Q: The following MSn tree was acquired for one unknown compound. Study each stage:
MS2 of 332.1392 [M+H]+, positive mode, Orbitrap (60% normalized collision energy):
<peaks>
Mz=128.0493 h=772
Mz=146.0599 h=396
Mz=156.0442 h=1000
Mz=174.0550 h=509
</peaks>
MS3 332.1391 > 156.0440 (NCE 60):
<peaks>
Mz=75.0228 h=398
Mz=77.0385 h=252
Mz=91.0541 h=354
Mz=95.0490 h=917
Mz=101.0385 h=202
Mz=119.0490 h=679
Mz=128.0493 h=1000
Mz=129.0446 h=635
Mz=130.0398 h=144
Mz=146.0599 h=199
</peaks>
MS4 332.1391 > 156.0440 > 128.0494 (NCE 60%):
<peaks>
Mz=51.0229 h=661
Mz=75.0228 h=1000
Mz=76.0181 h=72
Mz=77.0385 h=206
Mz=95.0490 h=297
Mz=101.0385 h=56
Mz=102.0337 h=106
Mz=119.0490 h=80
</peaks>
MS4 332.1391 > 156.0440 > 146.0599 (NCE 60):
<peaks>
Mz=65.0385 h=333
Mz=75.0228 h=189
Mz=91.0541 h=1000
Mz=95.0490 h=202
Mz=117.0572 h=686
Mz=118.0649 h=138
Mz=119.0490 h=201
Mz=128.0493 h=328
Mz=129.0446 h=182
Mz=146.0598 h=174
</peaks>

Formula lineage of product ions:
C20H18N3O2+ -(C10H12N2O)-> C10H6NO+ -(CO)-> C9H6N+
Formula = C20H17N3O2
Smiles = NC(=O)c1cccc2c1CCCN2C(=O)c1cccc2cccnc12
Name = 1-(quinoline-8-carbonyl)-1,2,3,4-tetrahydroquinoline-5-carboxamide
